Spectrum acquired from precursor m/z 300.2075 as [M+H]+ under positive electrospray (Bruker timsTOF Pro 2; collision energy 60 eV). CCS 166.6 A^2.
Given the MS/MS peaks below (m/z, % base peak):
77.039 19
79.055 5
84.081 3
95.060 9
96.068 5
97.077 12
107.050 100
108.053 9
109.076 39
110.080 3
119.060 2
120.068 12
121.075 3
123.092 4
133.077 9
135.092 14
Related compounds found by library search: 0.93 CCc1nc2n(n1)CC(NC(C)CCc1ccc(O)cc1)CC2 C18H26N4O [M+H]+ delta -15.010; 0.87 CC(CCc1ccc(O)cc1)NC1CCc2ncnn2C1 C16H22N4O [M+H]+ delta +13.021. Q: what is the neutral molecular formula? C18H25N3O. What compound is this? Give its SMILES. c1(CCC(C)NC2CCc3nc(C)cn3C2)ccc(O)cc1.
